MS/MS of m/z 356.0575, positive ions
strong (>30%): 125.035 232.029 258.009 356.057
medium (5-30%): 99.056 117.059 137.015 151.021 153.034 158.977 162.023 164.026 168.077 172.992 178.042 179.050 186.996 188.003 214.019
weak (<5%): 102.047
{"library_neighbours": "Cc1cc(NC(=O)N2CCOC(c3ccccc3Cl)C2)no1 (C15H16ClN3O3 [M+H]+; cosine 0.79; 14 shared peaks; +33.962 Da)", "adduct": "[M+H]+", "candidate_formulas": "C11H15F6NOS2 (+0.8 ppm), C10H8F2N9O2P (-1.2 ppm), C15H15Cl2N3O3 (+3.3 ppm), C9H20F2NO5PS2 (+3.8 ppm), C16H7F2N5O3 (-4.1 ppm); 125 CHNOPSFCl formulas within 10 ppm", "formula": "C15H15Cl2N3O3", "fragments": "258.009 C11H10Cl2NO2+; 232.029 C10H12Cl2NO+; 125.035 C5H5N2O2+", "smiles": "Cc1cc(NC(=O)N2CCOC(c3ccc(Cl)c(Cl)c3)C2)no1", "instrument": "Bruker timsTOF Pro 2", "collision_energy": "stepped 20/40/60 eV", "ccs": "179.1"}
